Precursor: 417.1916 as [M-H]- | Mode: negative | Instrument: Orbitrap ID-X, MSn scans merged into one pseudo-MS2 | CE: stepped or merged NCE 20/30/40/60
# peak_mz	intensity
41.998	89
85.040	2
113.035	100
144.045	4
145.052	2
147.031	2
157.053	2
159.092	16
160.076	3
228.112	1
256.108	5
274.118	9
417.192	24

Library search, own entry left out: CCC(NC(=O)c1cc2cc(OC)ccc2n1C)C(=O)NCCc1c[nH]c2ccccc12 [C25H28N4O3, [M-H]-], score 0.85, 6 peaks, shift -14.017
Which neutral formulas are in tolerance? C15H34N2O9S (+0.9 ppm), C14H27ClF4N8 (+1.3 ppm), C22H25F3N4O (+2.0 ppm), C24H26N4O3 (-3.9 ppm), C19H32ClFN4OS (+4.6 ppm); 60 CHNOPSFCl formulas within 5 ppm
Molecular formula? C24H26N4O3
Indicative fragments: 41.998 = cyanate
Proposed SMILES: c1(CCNC(=O)C(C)NC(=O)c2cc3cc(OC)ccc3n2C)c[nH]c2ccccc12
